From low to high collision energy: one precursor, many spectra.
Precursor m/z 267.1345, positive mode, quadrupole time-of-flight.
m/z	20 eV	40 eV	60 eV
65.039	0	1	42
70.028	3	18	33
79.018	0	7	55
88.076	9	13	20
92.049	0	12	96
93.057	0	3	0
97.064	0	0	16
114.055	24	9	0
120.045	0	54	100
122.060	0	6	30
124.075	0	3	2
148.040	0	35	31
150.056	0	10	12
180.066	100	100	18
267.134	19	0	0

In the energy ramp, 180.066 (C9H10NO3+) starts as the base peak and 120.045 (C7H6NO+) ends as it.
Which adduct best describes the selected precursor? [M+H]+
Note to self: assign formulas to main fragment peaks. 180.066 C9H10NO3+, 150.056 C8H8NO2+, 148.040 C8H6NO2+, 122.060 C7H8NO+, 120.045 C7H6NO+, 114.055 C5H8NO2+, 92.049 C6H6N+, 88.076 C4H10NO+
Based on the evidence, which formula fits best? C13H18N2O4
Give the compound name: methyl 2,4-dimethyl-5-(morpholine-4-carbonyl)-1H-pyrrole-3-carboxylate
Q: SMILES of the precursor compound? COC(=O)c1c(C)[nH]c(C(=O)N2CCOCC2)c1C
